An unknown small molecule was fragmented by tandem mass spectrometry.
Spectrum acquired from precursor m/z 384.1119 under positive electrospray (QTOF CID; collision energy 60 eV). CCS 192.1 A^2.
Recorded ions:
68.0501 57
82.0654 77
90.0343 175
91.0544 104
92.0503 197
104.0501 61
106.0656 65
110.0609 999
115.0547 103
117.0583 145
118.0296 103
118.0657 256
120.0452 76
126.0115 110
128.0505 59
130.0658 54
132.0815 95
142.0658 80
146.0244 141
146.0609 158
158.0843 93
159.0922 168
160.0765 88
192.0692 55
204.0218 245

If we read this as [M+H]+, the neutral should be 384.1119 - 1.0073 = 383.1046 Da.
Taking C20H18ClN3O3 from the 139 candidates at 10 ppm (+2.5 ppm error, RDBE 13).
Fragment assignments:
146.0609 C9H8NO+, loss of C11H11ClN2O2
146.0244 C8H4NO2+, loss of C12H15ClN2O
126.0115 C6H5ClN+, loss of C14H14N2O3
118.0657 C8H8N+, loss of C12H11ClN2O3
118.0296 C7H4NO+, loss of C13H15ClN2O2
117.0583 C8H7N+, loss of C12H12ClN2O3
110.0609 C6H8NO+, loss of C14H11ClN2O2
92.0503 C6H6N+, loss of C14H13ClN2O3
90.0343 C6H4N+, loss of C14H15ClN2O3
Hit: N-(4-chlorophenyl)-3-[2-(3,5-dimethyl-1,2-oxazol-4-yl)acetamido]benzamide, C20H18ClN3O3, Cc1noc(C)c1CC(=O)Nc1cccc(C(=O)Nc2ccc(Cl)cc2)c1
